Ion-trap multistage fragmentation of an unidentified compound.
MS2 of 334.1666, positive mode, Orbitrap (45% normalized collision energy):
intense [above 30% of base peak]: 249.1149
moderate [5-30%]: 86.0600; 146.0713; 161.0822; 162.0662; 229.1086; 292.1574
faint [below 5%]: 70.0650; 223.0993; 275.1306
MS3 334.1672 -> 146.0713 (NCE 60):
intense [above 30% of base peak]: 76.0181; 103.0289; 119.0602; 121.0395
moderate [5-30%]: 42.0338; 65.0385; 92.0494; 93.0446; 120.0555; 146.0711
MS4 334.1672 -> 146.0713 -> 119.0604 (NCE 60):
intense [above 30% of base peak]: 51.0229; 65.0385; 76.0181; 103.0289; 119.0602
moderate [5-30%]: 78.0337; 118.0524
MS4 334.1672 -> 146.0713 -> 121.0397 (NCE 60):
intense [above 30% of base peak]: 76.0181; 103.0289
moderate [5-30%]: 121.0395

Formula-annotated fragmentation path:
C16H21FN5O2+ -(C8H13FN2O2)-> C8H8N3+ -(CHN)-> C7H7N2+
Adduct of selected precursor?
[M+H]+
Formula:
C16H20FN5O2
Compound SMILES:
O=C(C)N1CCN(c2cc(-c3noc(C(C)(C)F)n3)ccn2)CC1
